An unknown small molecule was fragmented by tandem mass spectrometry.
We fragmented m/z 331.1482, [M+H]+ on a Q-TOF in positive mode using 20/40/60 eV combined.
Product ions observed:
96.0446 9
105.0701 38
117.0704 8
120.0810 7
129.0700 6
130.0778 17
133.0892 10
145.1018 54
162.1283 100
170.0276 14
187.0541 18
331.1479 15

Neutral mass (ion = [M+H]+): 331.1482 - 1.0073 = 330.1409 Da.
Elemental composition C18H22N2O2S (+2.2 ppm, RDBE 9), picked from 59 formulas within 10 ppm.
Main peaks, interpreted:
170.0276 C7H8NO2S+, loss of C11H15N
162.1283 C11H16N+, loss of C7H7NO2S
145.1018 C11H13+, loss of C7H10N2O2S
133.0892 C9H11N+, loss of C9H12NO2S
130.0778 C10H10+, loss of C8H13N2O2S
120.0810 C8H10N+, loss of C10H13NO2S
117.0704 C9H9+, loss of C9H14N2O2S
105.0701 C8H9+, loss of C10H14N2O2S
96.0446 C5H6NO+, loss of C13H17NOS
We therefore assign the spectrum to Cc1ccc(C(NC(=O)CSCc2cc(C)no2)C2CC2)cc1, a compound of formula C18H22N2O2S.
